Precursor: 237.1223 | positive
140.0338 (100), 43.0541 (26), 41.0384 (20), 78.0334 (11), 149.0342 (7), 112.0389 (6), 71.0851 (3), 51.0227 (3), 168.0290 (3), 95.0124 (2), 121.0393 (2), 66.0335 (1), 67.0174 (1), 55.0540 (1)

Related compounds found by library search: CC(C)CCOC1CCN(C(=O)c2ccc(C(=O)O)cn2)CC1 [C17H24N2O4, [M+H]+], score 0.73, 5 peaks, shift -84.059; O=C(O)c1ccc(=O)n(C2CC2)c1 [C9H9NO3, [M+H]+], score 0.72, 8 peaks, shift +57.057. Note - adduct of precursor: [M+H]+. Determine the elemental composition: C12H16N2O3. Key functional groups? carboxylic acid; amide; pyridine. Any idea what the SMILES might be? CC(C)(C)CNC(=O)c1ccc(C(=O)O)cn1. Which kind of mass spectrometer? Orbitrap ID-X. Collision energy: NCE 60%.
